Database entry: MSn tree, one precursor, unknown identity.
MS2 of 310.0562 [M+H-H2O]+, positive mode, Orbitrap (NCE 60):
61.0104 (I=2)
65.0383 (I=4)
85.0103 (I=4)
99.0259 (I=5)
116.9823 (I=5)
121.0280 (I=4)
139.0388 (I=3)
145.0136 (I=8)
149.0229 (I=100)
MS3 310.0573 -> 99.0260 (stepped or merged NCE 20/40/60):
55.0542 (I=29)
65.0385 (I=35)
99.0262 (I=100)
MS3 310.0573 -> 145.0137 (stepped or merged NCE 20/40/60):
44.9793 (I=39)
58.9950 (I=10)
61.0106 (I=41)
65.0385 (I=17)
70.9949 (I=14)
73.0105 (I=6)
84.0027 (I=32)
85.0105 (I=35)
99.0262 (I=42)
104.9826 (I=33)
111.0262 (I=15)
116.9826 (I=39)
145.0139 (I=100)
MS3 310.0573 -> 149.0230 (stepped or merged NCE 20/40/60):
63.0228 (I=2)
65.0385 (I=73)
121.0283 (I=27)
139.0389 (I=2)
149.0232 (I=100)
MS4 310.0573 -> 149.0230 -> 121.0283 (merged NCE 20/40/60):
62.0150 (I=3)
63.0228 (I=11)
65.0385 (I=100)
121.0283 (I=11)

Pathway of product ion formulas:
C14H16NO3S2+ -(C9H9NO3S)-> C5H7S+
C14H16NO3S2+ -(C8H7NO3)-> C6H9S2+
C14H16NO3S2+ -(C6H11NS2)-> C8H5O3+ -(CO)-> C7H5O2+
Best-fit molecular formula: C14H17NO4S2
Canonical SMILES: O=C(NCC1(O)CSCCSC1)c1ccc2c(c1)OCO2
